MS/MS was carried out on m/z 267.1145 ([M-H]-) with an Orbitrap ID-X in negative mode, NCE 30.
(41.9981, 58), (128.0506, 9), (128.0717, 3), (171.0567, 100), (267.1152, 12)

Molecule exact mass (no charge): 268.1212
Formula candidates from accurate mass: C8H18ClFN6O (+1.2 ppm), C13H17FN2O3 (-2.0 ppm), C16H16N2O2 (+2.2 ppm), C14H21O3P (-3.9 ppm), C13H20ClF3 (+4.5 ppm); 11 CHNOPSFCl formulas within 5 ppm
Candidate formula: C16H16N2O2
Main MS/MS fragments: 171.0567 C10H7N2O-, 128.0717 C6H10NO2-, 128.0506 C9H6N-, 41.9981 CNO-
Are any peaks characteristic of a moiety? 41.9981 = cyanate
Present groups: amide; alcohol; benzene ring; pyridine
SMILES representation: O=C(NC1C=CC(CO)C1)c1cccc2cnccc12
